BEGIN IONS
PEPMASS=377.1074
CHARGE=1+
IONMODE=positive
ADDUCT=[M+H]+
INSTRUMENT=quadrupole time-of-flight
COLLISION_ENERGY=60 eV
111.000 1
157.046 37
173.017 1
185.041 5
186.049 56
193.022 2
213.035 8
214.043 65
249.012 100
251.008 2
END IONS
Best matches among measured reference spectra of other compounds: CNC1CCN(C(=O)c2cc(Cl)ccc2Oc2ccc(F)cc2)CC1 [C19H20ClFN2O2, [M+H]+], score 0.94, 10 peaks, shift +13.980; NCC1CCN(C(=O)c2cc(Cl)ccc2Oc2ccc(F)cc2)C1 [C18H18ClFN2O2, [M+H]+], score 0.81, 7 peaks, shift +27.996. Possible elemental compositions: C13H21F4N2O2PS (+1.0 ppm), C16H21FO7S (+2.4 ppm), C19H18ClFN2O3 (+3.0 ppm), C14H18F2N4O4S (-4.1 ppm), C9H13F5N8O3 (-7.9 ppm); 144 CHNOPSFCl formulas within 10 ppm. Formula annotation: C19H18ClFN2O3. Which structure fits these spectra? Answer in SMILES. N1(C(=O)c2cc(Cl)ccc2Oc2ccc(F)cc2)CCCNC(=O)C1C.
